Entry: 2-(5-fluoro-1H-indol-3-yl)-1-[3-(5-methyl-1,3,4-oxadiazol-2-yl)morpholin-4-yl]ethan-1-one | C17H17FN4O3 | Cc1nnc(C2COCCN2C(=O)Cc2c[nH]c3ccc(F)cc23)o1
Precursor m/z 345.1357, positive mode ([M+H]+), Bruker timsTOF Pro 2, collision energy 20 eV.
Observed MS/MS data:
85.0381 / 5;
86.0603 / 48;
148.0563 / 100;
170.0872 / 12;
170.0924 / 25;
170.0949 / 9;
170.0975 / 16;
177.0574 / 9;
222.0573 / 6;
222.0646 / 9;
261.1031 / 13;
261.1103 / 17;
288.1070 / 13
